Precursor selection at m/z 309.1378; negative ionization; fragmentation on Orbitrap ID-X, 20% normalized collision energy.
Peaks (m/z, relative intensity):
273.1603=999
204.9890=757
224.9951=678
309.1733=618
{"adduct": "[M+Cl]-", "neutral_mass": "274.1681", "formula": "C16H22N2O2", "fragments": "273.1603 C16H21N2O2-", "neutral_losses": "ClH (hydrogen chloride) to 273.1603", "groups": "amide, lactam, benzene ring", "smiles": "CCc1cc(NC(=O)C2(C)CCC(=O)NC2)ccc1C"}
